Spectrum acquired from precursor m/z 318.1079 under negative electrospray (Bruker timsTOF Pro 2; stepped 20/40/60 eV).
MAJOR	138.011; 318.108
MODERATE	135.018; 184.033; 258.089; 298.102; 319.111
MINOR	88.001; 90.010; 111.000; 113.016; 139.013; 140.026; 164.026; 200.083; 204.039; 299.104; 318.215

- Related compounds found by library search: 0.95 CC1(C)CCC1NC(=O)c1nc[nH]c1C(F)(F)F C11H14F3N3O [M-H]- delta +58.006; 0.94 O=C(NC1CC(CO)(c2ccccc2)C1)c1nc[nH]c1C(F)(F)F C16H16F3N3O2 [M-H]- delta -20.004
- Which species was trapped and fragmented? [M-H]-
- Exact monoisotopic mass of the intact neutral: 319.1144
- Formulas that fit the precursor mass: C9H22ClN3O7 (+1.7 ppm), C13H16F3N3O3 (+2.5 ppm), C14H23FNO2PS (-6.1 ppm), C10H20F3N3O3S (-8.1 ppm), C8H19F2N5O4S (+8.1 ppm); 47 CHNOPSFCl formulas within 10 ppm
- Molecular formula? C13H16F3N3O3
- Formula, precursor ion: C13H15F3N3O3-
- Functional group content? amide; alcohol; imidazole; trifluoromethyl
- Output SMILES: O=C(NC1CC(O)C12CCOCC2)c1nc[nH]c1C(F)(F)F
